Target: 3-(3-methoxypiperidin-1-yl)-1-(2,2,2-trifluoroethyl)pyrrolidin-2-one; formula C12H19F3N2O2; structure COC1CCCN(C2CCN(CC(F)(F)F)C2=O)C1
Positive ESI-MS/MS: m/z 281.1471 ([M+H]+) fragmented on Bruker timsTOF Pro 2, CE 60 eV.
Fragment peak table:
peak 67.042 8 [C4H5N+]
peak 68.050 54 [C4H6N+]
peak 80.050 13 [C5H6N+]
peak 82.065 100 [C5H8N+]
peak 83.011 12 [C2H2F3+]
peak 83.072 29 [C5H9N+]
peak 84.080 8 [C5H10N+]
peak 91.036 5 [C4H5F2+]
peak 92.031 20 [C3H4F2N+]
peak 94.065 5 [C6H8N+]
peak 96.045 4 [C5H6NO+]
peak 110.022 22 [C3H3F3N+]
peak 110.097 10 [C7H12N+]
peak 112.037 39 [C3H5F3N+]
peak 122.097 4 [C8H12N+]
peak 126.053 7 [C4H7F3N+]
peak 138.054 6 [C5H7F3N+]
peak 146.042 6
peak 164.032 4 [C6H5F3NO+]
peak 166.048 10 [C6H7F3NO+]
CCS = 156.0
